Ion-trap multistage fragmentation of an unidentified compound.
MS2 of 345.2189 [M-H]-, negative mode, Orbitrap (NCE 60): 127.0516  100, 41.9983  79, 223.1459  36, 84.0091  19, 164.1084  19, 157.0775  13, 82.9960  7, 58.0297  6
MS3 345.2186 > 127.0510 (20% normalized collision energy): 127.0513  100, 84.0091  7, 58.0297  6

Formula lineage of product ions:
C20H29N2O3- -(C15H22O)-> C5H7N2O2-
What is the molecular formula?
C20H30N2O3
Structure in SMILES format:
C1(C(=O)NC2COCC2NC(=O)C2CCC=CCC2)CCC=CCC1
